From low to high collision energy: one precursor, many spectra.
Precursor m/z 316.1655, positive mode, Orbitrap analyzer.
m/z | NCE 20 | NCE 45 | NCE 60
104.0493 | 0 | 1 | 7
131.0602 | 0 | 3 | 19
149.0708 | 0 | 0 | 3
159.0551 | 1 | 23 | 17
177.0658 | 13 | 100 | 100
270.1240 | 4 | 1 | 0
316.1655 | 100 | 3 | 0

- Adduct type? [M+H]+
- List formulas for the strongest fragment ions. 159.0551 C9H7N2O+, 131.0602 C8H7N2+
- State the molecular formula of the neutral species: C17H21N3O3
- Which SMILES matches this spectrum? CCOC(=O)C1CCN(C(=O)c2cn3cc(C)ccc3n2)CC1
